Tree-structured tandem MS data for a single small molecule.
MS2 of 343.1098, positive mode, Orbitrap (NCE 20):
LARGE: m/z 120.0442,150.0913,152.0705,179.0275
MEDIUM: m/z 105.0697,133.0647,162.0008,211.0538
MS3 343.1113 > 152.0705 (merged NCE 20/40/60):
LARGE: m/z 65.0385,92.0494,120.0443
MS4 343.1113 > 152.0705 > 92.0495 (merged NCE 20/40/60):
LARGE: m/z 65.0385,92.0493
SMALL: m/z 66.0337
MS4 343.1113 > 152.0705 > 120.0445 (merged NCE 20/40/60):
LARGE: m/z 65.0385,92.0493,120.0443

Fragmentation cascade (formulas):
C18H19N2O3S+ -(C10H9NOS)-> C8H10NO2+ -(C2H4O2)-> C6H6N+
C18H19N2O3S+ -(C10H9NOS)-> C8H10NO2+ -(CH4O)-> C7H6NO+
- Which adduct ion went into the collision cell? [M+H]+
- What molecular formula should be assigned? C18H18N2O3S
- Propose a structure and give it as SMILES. COC(=O)c1ccccc1NC(=S)NC(=O)CCc1ccccc1
